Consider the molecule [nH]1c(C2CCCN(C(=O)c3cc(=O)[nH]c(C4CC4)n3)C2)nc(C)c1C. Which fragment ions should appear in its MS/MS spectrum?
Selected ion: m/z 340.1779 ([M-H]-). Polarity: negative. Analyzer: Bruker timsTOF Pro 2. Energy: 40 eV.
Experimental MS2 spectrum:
66.036 4
134.048 10
135.057 100
178.063 18
340.180 88
Ion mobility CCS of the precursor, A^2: 187.7
